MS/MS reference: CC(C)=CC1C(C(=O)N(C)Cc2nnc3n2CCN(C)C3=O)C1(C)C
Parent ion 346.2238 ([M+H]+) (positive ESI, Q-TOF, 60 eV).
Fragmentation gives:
data = [(166.085, 6), (165.079, 10), (153.078, 100), (123.117, 39), (109.101, 5), (109.065, 15), (108.094, 5), (105.070, 15), (96.020, 19), (95.086, 29), (93.070, 17), (91.054, 12), (81.070, 92), (79.055, 36), (77.039, 13)]
CCS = 190.9
